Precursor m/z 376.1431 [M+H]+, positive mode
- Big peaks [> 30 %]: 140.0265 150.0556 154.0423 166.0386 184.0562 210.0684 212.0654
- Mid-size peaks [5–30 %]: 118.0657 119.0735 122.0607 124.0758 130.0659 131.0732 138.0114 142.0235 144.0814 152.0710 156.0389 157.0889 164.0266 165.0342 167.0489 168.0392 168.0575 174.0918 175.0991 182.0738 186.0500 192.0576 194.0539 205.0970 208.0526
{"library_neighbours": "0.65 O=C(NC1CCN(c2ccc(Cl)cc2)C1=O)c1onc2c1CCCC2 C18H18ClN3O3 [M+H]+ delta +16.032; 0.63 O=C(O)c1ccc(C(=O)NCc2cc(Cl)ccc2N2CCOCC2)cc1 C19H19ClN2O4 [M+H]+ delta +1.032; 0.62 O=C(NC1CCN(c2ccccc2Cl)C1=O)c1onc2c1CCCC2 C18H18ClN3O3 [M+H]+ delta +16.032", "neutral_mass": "375.1350", "formula": "C19H22ClN3O3", "rdbe": "10", "name": "N-{[4-(4-chlorophenyl)morpholin-2-yl]methyl}-4,5,6,7-tetrahydro-2,1-benzoxazole-3-carboxamide", "smiles": "O=C(NCC1CN(c2ccc(Cl)cc2)CCO1)c1onc2c1CCCC2", "instrument": "Bruker timsTOF Pro 2", "collision_energy": "40 eV", "ccs": "197.3"}
